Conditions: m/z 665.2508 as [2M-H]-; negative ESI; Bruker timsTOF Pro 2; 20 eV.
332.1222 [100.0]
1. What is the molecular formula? C17H17F2N3O2
2. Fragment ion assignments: 332.1222 C17H16F2N3O2-
3. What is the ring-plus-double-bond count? 10
